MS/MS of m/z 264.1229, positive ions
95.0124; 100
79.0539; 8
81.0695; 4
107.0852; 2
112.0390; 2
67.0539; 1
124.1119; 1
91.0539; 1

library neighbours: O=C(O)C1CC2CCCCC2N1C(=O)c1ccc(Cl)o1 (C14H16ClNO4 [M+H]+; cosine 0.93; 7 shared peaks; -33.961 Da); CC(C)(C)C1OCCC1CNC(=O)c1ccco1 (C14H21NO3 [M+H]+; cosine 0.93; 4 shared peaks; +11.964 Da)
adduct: [M+H]+
candidate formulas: C14H17NO4 (-0.5 ppm), C7H17N7O2S (-3.1 ppm), C7H14F5N5 (-5.0 ppm); 9 CHNOPSFCl formulas within 5 ppm
formula: C14H17NO4
smiles: c1coc(C(=O)N2C(C(=O)O)CC3CCCCC32)c1
instrument: Orbitrap ID-X
collision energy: 60% (normalized)
